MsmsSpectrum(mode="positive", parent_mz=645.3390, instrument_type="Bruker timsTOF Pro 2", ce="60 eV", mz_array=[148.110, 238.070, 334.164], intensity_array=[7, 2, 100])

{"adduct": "[2M+Na]+", "neutral_mass": "311.1746", "formula": "C17H21N5O", "smiles": "O=C(Nc1cnn(-c2ccccc2)n1)N1CCC1C1CCCC1"}
